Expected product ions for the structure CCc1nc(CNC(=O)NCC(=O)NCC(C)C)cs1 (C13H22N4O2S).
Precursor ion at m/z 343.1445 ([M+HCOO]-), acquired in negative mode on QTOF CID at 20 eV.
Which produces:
big peaks [> 30 %]: 129.1028 [C6H13N2O-] 141.0487 [C6H9N2S-] 297.1384 [C13H21N4O2S-]. mid-size peaks [5–30 %]: 155.0825 [C7H11N2O2-] 343.1450.
